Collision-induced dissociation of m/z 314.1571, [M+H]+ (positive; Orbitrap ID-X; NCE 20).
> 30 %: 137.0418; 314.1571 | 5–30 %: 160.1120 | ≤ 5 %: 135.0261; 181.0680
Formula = C19H23NOS
Groups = tertiary amine, thioether, benzene ring
Smiles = c1ccc(SCCOCCN2CCc3ccccc3C2)cc1
